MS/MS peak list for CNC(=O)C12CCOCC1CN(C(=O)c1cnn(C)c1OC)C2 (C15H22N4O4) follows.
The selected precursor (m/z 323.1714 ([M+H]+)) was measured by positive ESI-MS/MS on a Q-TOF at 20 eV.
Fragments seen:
n mz Abundance
1 126.092 0.06
2 139.051 1.00
3 167.118 0.02
4 183.114 0.10
5 211.108 0.09
6 323.172 0.29
CCS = 173.9
